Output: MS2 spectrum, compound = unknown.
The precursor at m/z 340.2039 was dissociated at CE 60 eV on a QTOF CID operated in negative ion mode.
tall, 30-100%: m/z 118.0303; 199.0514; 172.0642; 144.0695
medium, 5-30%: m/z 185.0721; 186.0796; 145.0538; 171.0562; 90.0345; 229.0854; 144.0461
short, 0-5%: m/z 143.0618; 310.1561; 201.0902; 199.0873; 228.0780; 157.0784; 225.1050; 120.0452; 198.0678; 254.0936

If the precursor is [M-H]-, then M = 340.2039 + 1.0073 = 341.2112 Da.
The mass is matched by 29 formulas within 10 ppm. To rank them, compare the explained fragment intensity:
C20H27N3O2 +2.5 ppm, 100%
C15H28ClN7 +5.0 ppm, 90%
C13H24FN9O +7.0 ppm, 86%
C18H32NO3P -2.4 ppm, 61%
Formula C20H27N3O2 matches the most product ion signal (+2.5 ppm, 9 rings plus double bonds).
Proposed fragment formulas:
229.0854 C12H11N3O2-, loss of C8H15
199.0514 C11H7N2O2-, loss of C9H19N
186.0796 C11H10N2O-, loss of C9H16NO
185.0721 C11H9N2O-, loss of C9H17NO
172.0642 C10H8N2O-, loss of C10H18NO
171.0562 C10H7N2O-, loss of C10H19NO
144.0695 C9H8N2-, loss of C11H18NO2
Give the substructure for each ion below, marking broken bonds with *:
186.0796 *c1nc(-c2cccc(OC)c2)[nH]c1C
185.0721 *c1nc(-c2cccc(OC)c2)[nH]c1C
The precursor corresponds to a C20H27N3O2 species with structure COc1cccc(-c2nc(C(=O)N(C)C3CCCCCC3)c(C)[nH]2)c1.
